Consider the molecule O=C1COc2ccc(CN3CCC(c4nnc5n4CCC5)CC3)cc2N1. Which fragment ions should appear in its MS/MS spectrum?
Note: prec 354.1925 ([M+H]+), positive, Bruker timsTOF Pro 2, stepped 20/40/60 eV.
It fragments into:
354.1931 794 C19H24N5O2+; 193.1455 31 C10H17N4+; 162.0557 1000 C9H8NO2+; 134.0607 329 C8H8NO+; 132.0451 87 C8H6NO+; 110.0719 28 C5H8N3+; 106.0657 48 C7H8N+; 77.0394 24 C6H5+
CCS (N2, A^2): 187.2
